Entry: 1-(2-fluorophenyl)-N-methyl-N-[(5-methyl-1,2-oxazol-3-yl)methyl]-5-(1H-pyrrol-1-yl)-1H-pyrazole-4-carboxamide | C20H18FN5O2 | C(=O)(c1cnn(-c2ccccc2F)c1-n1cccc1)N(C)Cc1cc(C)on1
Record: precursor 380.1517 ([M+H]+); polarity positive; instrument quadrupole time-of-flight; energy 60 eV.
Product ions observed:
93.045:40[C5H5N2+] 95.030:26[C6H4F+] 105.045:36[C6H5N2+] 117.045:25[C7H5N2+] 122.041:31 134.041:36 159.036:100[C9H4FN2+] 172.056:44 179.061:53 187.030:29[C10H4FN2O+] 187.068:31 199.067:70 206.072:34[C13H8N3+] 225.069:55 226.077:32[C13H9FN3+] 254.072:35[C14H9FN3O+]
